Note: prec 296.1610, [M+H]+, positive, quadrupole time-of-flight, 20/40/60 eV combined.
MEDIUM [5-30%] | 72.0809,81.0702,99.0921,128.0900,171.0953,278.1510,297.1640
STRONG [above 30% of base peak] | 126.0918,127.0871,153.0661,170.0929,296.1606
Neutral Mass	295.1532
Precursor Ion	C14H22N3O4+
Fragments	278.1510 C14H20N3O3+, 170.0929 C7H12N3O2+, 153.0661 C7H9N2O2+, 127.0871 C6H11N2O+, 126.0918 C7H12NO+, 99.0921 C5H11N2+, 81.0702 C6H9+, 72.0809 C4H10N+
Formula	C14H21N3O4
Smiles	CC(C)c1cc(NC(=O)NC2CCC(C(=O)O)CC2)no1
Name	4-({[5-(propan-2-yl)-1,2-oxazol-3-yl]carbamoyl}amino)cyclohexane-1-carboxylic acid
